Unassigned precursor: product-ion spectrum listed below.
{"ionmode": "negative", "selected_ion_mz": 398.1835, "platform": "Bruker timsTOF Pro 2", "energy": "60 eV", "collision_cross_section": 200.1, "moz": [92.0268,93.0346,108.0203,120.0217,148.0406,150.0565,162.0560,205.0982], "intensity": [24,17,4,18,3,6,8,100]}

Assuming [M-H]-, subtracting the adduct gives 398.1835 + 1.0073 = 399.1908 Da for the neutral.
Only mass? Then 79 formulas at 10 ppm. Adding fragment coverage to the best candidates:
C20H25N5O4 +0.3 ppm, 100%
C20H33NO3S2 +1.5 ppm, 100%
C15H26ClN9O2 +2.4 ppm, 100%
Parsimony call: C20H25N5O4 (+0.3 ppm, RDBE 11) beats C20H33NO3S2, which covers the fragments equally but needs more heteroatom kinds.
Peak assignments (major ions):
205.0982 C11H13N2O2-, loss of C9H11N3O2
162.0560 C9H8NO2-, loss of C11H16N4O2
150.0565 C8H8NO2-, loss of C12H16N4O2
148.0406 C8H6NO2-, loss of C12H18N4O2
120.0217 C5H2N3O-, loss of C15H22N2O3
108.0203 C4H2N3O-, loss of C16H22N2O3
93.0346 C6H5O-, loss of C14H19N5O3
92.0268 C4H2N3-, loss of C16H22N2O4
Explained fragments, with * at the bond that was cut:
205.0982 *N1CCN(C(=O)c2ccc(O)cc2)CC1
120.0217 *Cn1cc(NC(*)=O)cn1
108.0203 *C(=O)Nc1cnn(*)c1
93.0346 *c1ccc(O)cc1
The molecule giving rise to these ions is O=C(Nc1cnn(CC2CCCO2)c1)N1CCN(C(=O)c2ccc(O)cc2)CC1 (C20H25N5O4).
